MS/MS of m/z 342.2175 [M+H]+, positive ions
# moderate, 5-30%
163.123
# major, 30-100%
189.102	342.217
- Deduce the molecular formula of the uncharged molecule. C20H27N3O2
- Which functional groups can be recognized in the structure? aniline nitrogen, urea, benzene ring, pyrrolidine
- Can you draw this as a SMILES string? C1CCN(c2ccccc2NC(=O)NC2C3CCOC3C23CCC3)C1
- Instrument: Orbitrap ID-X
- Which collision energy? NCE 20
